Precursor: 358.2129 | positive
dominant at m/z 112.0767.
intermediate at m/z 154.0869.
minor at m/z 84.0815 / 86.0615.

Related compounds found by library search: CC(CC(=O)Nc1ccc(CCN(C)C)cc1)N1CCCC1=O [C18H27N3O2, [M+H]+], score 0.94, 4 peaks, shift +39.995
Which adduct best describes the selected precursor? [M+H]+
Write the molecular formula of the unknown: C20H27N3O3
Determine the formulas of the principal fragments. 154.0869 C8H12NO2+; 112.0767 C6H10NO+; 84.0815 C5H10N+
Connectivity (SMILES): CC(CC(=O)N1CCC(C(=O)Nc2ccccc2)CC1)N1CCCC1=O
Which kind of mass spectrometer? Bruker timsTOF Pro 2
Collision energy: 40 eV
Collision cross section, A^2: 185.3
